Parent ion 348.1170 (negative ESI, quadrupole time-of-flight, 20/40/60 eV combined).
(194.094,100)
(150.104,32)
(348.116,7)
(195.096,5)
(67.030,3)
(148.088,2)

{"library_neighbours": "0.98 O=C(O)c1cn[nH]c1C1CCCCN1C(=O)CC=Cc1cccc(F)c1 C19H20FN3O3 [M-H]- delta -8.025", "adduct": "[M-H]-", "formula": "C17H17F2N3O3", "fragments": "194.094 C9H12N3O2-; 150.104 C8H12N3-", "smiles": "O=C(O)c1cn[nH]c1C1CCCCN1C(=O)Cc1ccc(F)cc1F"}
